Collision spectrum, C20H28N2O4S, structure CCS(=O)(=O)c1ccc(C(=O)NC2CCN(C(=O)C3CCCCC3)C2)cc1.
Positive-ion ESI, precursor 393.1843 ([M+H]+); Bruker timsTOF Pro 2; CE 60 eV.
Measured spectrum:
-----
70.066	3,
83.086	45,
93.034	10,
104.026	2,
121.029	100,
168.996	8,
197.028	75
-----
CCS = 206.0
